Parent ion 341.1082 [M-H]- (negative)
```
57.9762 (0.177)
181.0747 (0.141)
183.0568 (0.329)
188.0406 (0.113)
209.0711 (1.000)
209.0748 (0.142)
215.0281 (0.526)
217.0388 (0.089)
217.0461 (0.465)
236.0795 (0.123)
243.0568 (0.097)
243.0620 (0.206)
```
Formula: C17H18N4O2S
Smiles: CCc1nnc(C(C)Sc2nc(=O)c(C)c(-c3ccccc3)[nH]2)o1
Instrument: Bruker timsTOF Pro 2
Collision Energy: 60 eV
Ccs: 189.0
